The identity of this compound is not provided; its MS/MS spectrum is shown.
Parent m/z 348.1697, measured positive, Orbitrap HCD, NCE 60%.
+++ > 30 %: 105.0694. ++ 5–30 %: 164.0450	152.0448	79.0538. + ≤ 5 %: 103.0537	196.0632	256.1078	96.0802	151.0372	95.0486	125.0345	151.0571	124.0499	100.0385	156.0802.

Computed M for [M+H]+: 348.1697 - 1.0073 = 347.1624
Candidates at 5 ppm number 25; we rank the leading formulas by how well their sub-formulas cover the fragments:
C21H21N3O2 -2.7 ppm, 99%
C11H19F2N9O2 -1.6 ppm, 98%
C12H23FN7O2P -3.1 ppm, 98%
C13H23ClFN7O -3.6 ppm, 97%
C21H21N3O2 explains the most fragment signal, so it is taken as the formula (-2.7 ppm, 13 rings plus double bonds).
Product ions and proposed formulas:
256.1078 C14H14N3O2+, loss of toluene (C7H8)
196.0632 C12H8N2O+, loss of C9H14NO
164.0450 C7H6N3O2+, loss of C14H16
152.0448 C6H6N3O2+, loss of C15H16
105.0694 C8H9+, loss of C13H13N3O2
103.0537 C8H7+, loss of C13H15N3O2
79.0538 C6H7+, loss of C15H15N3O2
Formula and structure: C21H21N3O2; Cc1ccccc1C1NC(=O)NC2=C1C(=O)N(CCc1ccccc1)C2
